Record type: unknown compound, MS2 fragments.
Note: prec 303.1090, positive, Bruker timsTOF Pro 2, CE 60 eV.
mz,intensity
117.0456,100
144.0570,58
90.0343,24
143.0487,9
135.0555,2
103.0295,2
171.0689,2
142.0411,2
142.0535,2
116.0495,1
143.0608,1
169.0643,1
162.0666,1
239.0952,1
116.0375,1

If [M+H]+ is correct, the neutral compound is 303.1090 - 1.0073 = 302.1017 Da.
Candidates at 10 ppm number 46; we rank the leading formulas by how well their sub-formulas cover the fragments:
C14H14N4O4 +0.7 ppm, 100%
C12H11FN8O -7.5 ppm, 100%
C15H10N8 -3.7 ppm, 99%
Parsimony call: C14H14N4O4 (+0.7 ppm, RDBE 10) beats C12H11FN8O, which covers the fragments equally but needs more heteroatom kinds.
Sub-formulas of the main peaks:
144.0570 C8H6N3+, loss of C6H9NO4
117.0456 C7H5N2+, loss of C7H10N2O4
90.0343 C6H4N+, loss of C8H11N3O4
Verdict: rac-(2R,3S)-3-[6-(1H-pyrazol-1-yl)pyridine-2-amido]oxolane-2-carboxylic acid, formula C14H14N4O4, SMILES O=C(NC1CCOC1C(=O)O)c1cccc(-n2cccn2)n1.
